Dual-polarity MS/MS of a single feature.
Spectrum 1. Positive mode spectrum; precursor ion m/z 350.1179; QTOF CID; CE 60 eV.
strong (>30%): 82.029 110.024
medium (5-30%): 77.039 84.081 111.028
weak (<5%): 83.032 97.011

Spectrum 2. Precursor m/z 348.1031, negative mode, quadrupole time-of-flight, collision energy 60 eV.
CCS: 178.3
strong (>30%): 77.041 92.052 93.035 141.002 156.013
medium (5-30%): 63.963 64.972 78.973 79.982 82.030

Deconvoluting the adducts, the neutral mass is 349.1106 from 350.1179 as [M+H]+; 349.1104 from 348.1031 as [M-H]-.
Based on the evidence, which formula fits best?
C16H19N3O4S
Determine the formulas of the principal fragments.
from the [M-H]- precursor, 156.013 C6H6NO2S-; 141.002 C6H5O2S-; 93.035 C6H5O-; 92.052 C6H6N-; 77.041 C6H5-
Compound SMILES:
C1(NS(=O)(=O)c2ccccc2)CCCN(C(=O)c2cc(C)no2)C1
Compound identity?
N-[1-(3-methyl-1,2-oxazole-5-carbonyl)piperidin-3-yl]benzenesulfonamide
